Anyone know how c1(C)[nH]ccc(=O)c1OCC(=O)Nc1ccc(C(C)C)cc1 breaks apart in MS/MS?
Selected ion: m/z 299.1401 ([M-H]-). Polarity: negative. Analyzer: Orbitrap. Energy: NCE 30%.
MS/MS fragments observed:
m/e = 123.0319,138.0553,164.0344,96.0448,136.0396,158.0966,299.1390,124.0397,134.0967,241.1334,202.0864,122.0242
intensity = 999,575,435,333,329,325,267,159,129,86,52,42
label = C6H5NO2-,C7H8NO2-,C8H6NO3-,C5H6NO-,C7H6NO2-,C11H12N-,C17H19N2O3-,C6H6NO2-,C9H12N-,C15H17N2O-,-,C6H4NO2-
